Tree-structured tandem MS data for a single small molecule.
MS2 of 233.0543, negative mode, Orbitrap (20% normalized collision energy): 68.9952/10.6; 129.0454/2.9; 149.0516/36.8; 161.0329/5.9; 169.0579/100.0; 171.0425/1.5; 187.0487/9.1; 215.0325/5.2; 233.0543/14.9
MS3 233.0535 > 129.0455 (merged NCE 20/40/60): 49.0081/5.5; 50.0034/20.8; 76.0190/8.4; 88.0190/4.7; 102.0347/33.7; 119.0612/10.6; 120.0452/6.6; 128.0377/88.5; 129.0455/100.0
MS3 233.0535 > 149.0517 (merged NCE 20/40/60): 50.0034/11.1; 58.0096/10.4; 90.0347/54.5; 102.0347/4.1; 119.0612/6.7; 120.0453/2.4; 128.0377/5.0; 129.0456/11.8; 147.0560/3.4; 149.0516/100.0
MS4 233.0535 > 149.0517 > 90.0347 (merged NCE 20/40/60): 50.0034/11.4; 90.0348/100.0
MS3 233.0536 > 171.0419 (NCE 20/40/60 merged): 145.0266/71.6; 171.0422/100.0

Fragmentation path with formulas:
C9H8F3N2O2- -(CH3F3O2)-> C8H5N2-
C9H8F3N2O2- -(CH2F2O2)-> C8H6FN2- -(C2H2FN)-> C6H4N-
{"adduct": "[M-H]-", "formula": "C9H9F3N2O2", "smiles": "O=C(O)Cn1nc(C(F)(F)F)c2c1CCC2"}
